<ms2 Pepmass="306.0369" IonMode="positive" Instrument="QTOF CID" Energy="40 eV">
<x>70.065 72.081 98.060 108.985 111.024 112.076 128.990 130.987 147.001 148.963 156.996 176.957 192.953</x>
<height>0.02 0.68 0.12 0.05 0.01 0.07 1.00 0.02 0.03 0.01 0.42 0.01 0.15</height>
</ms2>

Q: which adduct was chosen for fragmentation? [M+H]+
Molecular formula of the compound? C12H13ClFNO3S
Inferred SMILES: CN(C(=O)CS(=O)(=O)c1ccc(F)c(Cl)c1)C1CC1
